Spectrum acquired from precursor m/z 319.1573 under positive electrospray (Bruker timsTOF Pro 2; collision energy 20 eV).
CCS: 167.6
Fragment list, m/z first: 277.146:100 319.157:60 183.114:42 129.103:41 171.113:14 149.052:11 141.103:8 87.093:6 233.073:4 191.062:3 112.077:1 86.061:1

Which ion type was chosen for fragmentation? [M+H]+
So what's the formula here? C16H19FN4O2
Can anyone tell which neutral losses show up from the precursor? C2H2O (ketene) to 277.146
Structure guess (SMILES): CC(=O)N1CCN(C(=O)CCNc2cccc(F)c2C#N)CC1
Identified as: 2-{[3-(4-acetylpiperazin-1-yl)-3-oxopropyl]amino}-6-fluorobenzonitrile
